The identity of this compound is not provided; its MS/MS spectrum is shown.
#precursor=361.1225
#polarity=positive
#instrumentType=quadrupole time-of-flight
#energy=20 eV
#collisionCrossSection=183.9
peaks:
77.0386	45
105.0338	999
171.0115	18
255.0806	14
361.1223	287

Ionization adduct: [M+H]+
MONOISOTOPIC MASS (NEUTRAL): 360.1144
Best-matching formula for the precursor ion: C18H21N2O4S+
Assign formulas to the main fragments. 105.0338 C7H5O+, 77.0386 C6H5+
m/z 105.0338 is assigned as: C7H5O+
Proposed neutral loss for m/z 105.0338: C11H16N2O3S
Notable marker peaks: 105.0338 = benzoyl, 77.0386 = phenyl
What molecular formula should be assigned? C18H20N2O4S
Number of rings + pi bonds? 10
Structural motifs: amide, methoxy, sulfonamide, benzene ring, piperazine
Please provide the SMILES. COc1ccc(S(=O)(=O)N2CCN(C(=O)c3ccccc3)CC2)cc1
